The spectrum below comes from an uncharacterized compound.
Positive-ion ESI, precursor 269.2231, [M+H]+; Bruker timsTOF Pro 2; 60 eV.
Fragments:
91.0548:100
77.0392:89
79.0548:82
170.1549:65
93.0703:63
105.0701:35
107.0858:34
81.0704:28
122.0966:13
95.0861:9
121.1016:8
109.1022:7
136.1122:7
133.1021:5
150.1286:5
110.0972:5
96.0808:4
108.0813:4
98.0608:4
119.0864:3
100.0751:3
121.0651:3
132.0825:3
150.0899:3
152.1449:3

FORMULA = C15H28N2O2
GROUPS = alcohol, urea, piperidine
SMILES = CC(C)(C)NC(=O)N1CCC2(CCC(O)CC2)CC1
